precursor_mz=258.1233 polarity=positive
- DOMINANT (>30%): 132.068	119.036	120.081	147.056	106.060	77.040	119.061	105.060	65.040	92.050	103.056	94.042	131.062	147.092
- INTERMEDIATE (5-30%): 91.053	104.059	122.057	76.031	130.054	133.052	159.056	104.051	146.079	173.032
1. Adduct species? [M+H]+
2. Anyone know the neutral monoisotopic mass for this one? 257.1164
3. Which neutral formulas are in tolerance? C14H15N3O2 (-1.6 ppm), C7H20N3O5P (+7.6 ppm), C12H20NO3P (-8.0 ppm); 17 CHNOPSFCl formulas within 10 ppm
4. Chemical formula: C14H15N3O2
5. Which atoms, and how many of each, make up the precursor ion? C14H16N3O2+
6. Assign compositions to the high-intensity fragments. 147.056 C8H7N2O+; 132.068 C8H8N2+; 120.081 C8H10N+; 119.036 C7H5NO+; 77.040 C6H5+
7. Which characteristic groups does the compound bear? amide; aniline nitrogen; benzene ring
8. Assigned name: 3-methyl-N-(1,2,3,4-tetrahydroquinolin-6-yl)-1,2-oxazole-5-carboxamide
9. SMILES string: c12cc(NC(=O)c3cc(C)no3)ccc1NCCC2
10. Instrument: Bruker timsTOF Pro 2
11. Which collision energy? 60 eV
12. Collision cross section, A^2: 162.3
